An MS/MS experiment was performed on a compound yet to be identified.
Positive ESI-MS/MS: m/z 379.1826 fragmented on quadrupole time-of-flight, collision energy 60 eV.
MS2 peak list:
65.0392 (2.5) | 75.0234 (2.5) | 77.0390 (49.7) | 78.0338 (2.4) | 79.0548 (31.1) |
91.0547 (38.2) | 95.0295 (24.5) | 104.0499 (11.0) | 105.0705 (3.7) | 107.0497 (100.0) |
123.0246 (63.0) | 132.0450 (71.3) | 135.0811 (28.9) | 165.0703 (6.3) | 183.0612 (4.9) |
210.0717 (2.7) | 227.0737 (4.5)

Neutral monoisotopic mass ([M+H]+): 379.1826 - 1.0073 = 378.1753 Da
Formula: C23H23FN2O2, +2.6 ppm, RDBE 13 (one of 78 candidates at 10 ppm).
Observed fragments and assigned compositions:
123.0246 C7H4FO+, loss of C16H20N2O
107.0497 C7H7O+, loss of C16H17FN2O
104.0499 C7H6N+, loss of C16H18FNO2
95.0295 C6H4F+, loss of C17H20N2O2
91.0547 C7H7+, loss of C16H17FN2O2; benzyl/tropylium
79.0548 C6H7+, loss of C17H17FN2O2
77.0390 C6H5+, loss of C17H19FN2O2; phenyl
Match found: C23H23FN2O2 / CCOc1cccc(CNCc2cccc(NC(=O)c3ccc(F)cc3)c2)c1
Isomers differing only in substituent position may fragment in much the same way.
